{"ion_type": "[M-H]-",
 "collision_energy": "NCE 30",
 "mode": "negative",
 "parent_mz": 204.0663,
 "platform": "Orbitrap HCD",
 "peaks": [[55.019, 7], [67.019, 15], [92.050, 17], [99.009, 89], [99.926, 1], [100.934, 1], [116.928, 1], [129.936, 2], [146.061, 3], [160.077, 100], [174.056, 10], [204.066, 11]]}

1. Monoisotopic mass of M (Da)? 205.0739
2. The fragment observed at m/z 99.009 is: C4H3O3-
3. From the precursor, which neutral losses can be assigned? CO2 (carbon dioxide) to 160.077
4. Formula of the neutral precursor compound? C11H11NO3
5. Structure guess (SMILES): O=C(O)C1CC(=O)N(c2ccccc2)C1
